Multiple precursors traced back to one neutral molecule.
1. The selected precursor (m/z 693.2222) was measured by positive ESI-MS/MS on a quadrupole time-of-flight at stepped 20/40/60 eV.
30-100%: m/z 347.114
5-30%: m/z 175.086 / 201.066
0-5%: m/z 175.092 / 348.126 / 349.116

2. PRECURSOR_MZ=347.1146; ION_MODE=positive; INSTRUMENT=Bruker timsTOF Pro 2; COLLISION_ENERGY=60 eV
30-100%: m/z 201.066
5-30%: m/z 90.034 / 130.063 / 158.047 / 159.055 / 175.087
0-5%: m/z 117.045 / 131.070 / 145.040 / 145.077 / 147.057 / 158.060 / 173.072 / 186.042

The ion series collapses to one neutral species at 346.1075 from 693.2222 as [2M+H]+; 346.1073 from 347.1146 as [M+H]+.
1. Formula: C19H14N4O3
2. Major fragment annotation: from the [2M+H]+ precursor, 347.114 C19H15N4O3+, 201.066 C11H9N2O2+, 175.086 C10H11N2O+
3. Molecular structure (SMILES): Cc1cc(O)c2cc(NC(=O)c3n[nH]c(=O)c4ccccc34)ccc2n1
